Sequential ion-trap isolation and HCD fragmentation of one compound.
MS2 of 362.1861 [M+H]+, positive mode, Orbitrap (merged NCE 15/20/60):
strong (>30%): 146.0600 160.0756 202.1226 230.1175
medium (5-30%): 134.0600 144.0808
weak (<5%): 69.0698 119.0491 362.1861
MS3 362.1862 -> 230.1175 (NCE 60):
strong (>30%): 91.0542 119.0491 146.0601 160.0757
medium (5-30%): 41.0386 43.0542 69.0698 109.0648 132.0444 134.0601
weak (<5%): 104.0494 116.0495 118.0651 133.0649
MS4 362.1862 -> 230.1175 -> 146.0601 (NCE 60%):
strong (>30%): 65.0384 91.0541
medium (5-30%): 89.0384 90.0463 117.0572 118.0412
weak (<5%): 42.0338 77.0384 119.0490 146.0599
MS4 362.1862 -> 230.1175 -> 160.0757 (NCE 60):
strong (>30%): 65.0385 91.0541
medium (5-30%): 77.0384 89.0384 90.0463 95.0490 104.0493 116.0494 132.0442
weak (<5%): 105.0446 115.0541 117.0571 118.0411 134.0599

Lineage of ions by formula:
C22H24N3O2+ -(C8H8N2)-> C14H16NO2+ -(C5H8O)-> C9H8NO+
C22H24N3O2+ -(C8H8N2)-> C14H16NO2+ -(C4H6O)-> C10H10NO+
1. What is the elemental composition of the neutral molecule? C22H23N3O2
2. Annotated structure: CC(C)CC(C(=O)Nc1cccc2[nH]ccc12)N1Cc2ccccc2C1=O
